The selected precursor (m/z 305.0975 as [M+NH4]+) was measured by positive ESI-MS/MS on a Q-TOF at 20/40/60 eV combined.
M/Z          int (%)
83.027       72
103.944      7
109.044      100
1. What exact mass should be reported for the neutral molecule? 287.0628
2. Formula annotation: C12H14FNO4S
3. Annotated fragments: 109.044 C7H6F+
4. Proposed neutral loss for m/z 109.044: C5H12N2O4S
5. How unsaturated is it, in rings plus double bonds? 6
6. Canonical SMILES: O=C(O)C1CCCN1S(=O)(=O)Cc1ccc(F)cc1
